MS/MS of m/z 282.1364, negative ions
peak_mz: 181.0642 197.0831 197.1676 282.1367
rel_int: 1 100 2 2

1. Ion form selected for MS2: [M-H]-
2. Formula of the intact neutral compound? C15H17N5O
3. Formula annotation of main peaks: 197.0831 C11H9N4-
4. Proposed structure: CC(C)NC(=O)NCc1nc(-c2cccc(C#N)c2)c[nH]1
5. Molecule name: 1-{[4-(3-cyanophenyl)-1H-imidazol-2-yl]methyl}-3-(propan-2-yl)urea
6. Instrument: Bruker timsTOF Pro 2
7. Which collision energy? 20 eV
8. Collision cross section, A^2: 170.1
